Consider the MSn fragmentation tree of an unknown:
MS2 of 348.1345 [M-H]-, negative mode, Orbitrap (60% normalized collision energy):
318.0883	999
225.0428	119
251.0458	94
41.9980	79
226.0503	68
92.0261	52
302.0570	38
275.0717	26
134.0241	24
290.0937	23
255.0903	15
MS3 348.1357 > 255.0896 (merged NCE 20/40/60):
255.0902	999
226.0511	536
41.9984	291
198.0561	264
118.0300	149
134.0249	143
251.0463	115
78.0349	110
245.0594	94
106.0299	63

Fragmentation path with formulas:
C20H18N3O3- -(C5H5N2)-> C15H13NO3-
1. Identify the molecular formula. C20H19N3O3
2. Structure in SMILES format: CCOc1ccc(C(=O)Nc2ccc(Oc3ccc(C)nn3)cc2)cc1
